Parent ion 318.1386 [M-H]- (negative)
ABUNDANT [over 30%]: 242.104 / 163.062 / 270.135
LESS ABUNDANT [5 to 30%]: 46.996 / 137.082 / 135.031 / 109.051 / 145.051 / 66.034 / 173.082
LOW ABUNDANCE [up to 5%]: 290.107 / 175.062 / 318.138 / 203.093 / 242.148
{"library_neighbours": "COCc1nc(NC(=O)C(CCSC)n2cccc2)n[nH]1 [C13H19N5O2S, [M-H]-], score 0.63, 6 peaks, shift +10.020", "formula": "C15H21N5OS", "fragments": "270.135 C14H16N5O-, 242.104 C12H12N5O-, 163.062 C7H7N4O-, 137.082 C6H9N4-, 46.996 CH3S-", "smiles": "CSCCC(C(=O)Nc1n[nH]c(C2CCC2)n1)n1cccc1", "instrument": "Orbitrap ID-X", "collision_energy": "NCE 45%"}
